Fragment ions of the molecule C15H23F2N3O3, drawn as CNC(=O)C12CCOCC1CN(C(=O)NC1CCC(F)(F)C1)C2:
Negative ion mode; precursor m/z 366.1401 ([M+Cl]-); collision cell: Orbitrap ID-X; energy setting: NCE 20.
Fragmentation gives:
**30-100%** 320.0887
**5-30%** 366.1402; 44.9977; 41.0027 [C2HO-]
